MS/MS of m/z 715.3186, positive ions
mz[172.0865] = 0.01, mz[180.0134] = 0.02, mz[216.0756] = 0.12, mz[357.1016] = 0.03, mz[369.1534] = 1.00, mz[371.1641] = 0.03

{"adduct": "[2M+Na]+", "formula": "C17H22N4O4", "fragments": "369.1534 C17H22N4NaO4+, 216.0756 C11H10N3O2+", "smiles": "CCN(Cc1ccoc1)C(=O)C1CCC(C(=O)O)N1c1cnn(C)c1", "instrument": "Bruker timsTOF Pro 2", "collision_energy": "20/40/60 eV combined", "ccs": "255.2"}
